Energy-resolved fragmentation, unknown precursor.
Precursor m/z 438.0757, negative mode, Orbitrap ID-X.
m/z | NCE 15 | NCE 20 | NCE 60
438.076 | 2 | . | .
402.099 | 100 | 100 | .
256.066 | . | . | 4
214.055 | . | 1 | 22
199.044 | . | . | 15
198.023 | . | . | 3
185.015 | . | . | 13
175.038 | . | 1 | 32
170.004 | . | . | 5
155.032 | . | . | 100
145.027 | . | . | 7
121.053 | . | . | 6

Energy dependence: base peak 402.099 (C18H19F3NO4S-) at low CE -> 155.032 (C8H5F2O-) at high CE.
{"adduct": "[M+Cl]-", "fragments": "402.099 C18H19F3NO4S-, 214.055 C9H12NO3S-, 199.044 C9H11O3S-, 175.038 C8H6F3O-, 155.032 C8H5F2O-", "formula": "C18H20F3NO4S", "smiles": "CCOc1ccc(S(=O)(=O)NCC(O)c2ccc(C(F)(F)F)cc2)cc1C"}
